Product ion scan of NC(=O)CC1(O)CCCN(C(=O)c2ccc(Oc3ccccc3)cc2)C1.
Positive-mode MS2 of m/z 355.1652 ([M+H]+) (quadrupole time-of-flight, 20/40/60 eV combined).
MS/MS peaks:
[m/z 82.065, int 3, assignment C5H8N+ | m/z 96.081, int 7, assignment C6H10N+ | m/z 115.055, int 15 | m/z 141.071, int 34, assignment C11H9+ | m/z 141.103, int 18, assignment C7H13N2O+ | m/z 169.065, int 3, assignment C12H9O+ | m/z 197.060, int 100, assignment C13H9O2+ | m/z 320.127, int 3, assignment C20H18NO3+ | m/z 337.155, int 4, assignment C20H21N2O3+ | m/z 355.165, int 10, assignment C20H23N2O4+]
Collision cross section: 189.5
